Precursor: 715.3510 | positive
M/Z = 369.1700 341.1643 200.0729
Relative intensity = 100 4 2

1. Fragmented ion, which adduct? [2M+Na]+
2. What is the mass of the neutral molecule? 346.1805
3. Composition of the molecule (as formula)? C18H23FN4O2
4. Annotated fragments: 369.1700 C18H23FN4NaO2+
5. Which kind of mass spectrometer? Bruker timsTOF Pro 2
6. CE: 40 eV
7. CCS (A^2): 269.0
